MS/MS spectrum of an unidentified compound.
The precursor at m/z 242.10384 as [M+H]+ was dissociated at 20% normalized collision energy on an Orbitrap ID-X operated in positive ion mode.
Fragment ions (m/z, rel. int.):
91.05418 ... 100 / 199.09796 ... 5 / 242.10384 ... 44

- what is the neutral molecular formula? C12H11N5O
- Substructure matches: benzene ring; imidazole; pyrimidine
- Which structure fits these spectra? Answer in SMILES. Nc1nc(OCc2ccccc2)c2[nH]cnc2n1
- Structure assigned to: o6-benzylguanine
